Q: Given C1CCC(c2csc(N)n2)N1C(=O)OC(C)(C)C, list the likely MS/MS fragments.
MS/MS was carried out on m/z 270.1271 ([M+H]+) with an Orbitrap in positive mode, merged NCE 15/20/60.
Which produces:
[67.0539,2.7]  [82.0648,2.7][C5H8N+]  [94.0648,12.9][C6H8N+]  [95.0488,2.3]  [99.0260,2.7]
[111.0260,10.4]  [124.0866,2.4]  [126.0368,2.2][C6H8NS+]  [136.0213,3.6][C7H6NS+]  [141.0478,28.6][C6H9N2S+]
[153.0478,37.6][C7H9N2S+]  [170.0745,100.0][C7H12N3S+]  [214.0646,28.5][C8H12N3O2S+]
